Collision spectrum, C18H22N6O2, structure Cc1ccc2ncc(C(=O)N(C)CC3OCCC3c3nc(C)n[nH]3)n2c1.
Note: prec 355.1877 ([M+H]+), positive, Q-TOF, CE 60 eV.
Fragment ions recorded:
BEGIN PEAKS
77.0387 [14]
104.0500 [51] "C7H6N+"
124.0873 [9] "C6H10N3+"
131.0610 [38] "C8H7N2+"
133.0766 [8] "C8H9N2+"
136.0875 [8] "C7H10N3+"
159.0559 [100] "C9H7N2O+"
END PEAKS
